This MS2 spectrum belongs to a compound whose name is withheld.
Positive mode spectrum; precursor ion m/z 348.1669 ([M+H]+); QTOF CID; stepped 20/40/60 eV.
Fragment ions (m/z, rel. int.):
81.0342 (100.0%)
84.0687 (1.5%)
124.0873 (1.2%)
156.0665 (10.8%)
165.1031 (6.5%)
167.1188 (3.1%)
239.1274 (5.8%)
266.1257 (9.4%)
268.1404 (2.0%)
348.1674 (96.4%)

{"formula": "C16H21N5O4", "rdbe": "9", "groups": "amide; alcohol; tertiary amine; piperazine; furan", "smiles": "n1nc(C(=O)N2CCN(Cc3ccco3)CC2)cn1C1COCC1O"}
